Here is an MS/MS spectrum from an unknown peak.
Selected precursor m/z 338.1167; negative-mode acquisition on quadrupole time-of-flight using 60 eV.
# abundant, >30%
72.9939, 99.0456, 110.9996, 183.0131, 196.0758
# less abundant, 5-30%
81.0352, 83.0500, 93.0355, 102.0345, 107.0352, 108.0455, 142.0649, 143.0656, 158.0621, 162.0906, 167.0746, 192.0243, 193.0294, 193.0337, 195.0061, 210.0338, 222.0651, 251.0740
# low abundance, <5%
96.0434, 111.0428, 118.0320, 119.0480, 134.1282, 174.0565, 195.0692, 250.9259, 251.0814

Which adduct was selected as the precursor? [M-H]-. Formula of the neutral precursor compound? C17H22ClNO4. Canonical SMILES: CC(C)C(NC(=O)C1CC(C)C(C(=O)O)O1)c1ccc(Cl)cc1.
